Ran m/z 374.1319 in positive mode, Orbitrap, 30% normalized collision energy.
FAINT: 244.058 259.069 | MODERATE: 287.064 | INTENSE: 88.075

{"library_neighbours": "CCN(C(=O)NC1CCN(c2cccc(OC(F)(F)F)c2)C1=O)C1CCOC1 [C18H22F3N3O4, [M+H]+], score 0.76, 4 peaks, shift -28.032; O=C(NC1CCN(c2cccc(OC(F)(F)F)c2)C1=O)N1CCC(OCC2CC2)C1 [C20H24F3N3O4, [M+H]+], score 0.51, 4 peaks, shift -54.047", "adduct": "[M+H]+", "formula": "C16H18F3N3O4", "fragments": "287.064 C12H10F3N2O3+; 88.075 C4H10NO+", "groups": "lactam, urea, benzene ring, trifluoromethyl", "smiles": "O=C(NC1CCN(c2cccc(OC(F)(F)F)c2)C1=O)N1CCCCO1"}
